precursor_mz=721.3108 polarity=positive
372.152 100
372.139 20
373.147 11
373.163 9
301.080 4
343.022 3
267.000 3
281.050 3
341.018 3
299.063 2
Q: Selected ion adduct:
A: [2M+Na]+
Q: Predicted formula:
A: C18H21F2N3O2
Q: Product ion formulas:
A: 281.050 C14H8F2N2NaO+
Q: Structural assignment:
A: Cc1nn(C)c(C)c1C(=O)NC1(c2ccc(F)cc2F)CCOCC1
Q: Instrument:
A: Bruker timsTOF Pro 2
Q: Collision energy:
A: 60 eV
Q: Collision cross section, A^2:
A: 249.0
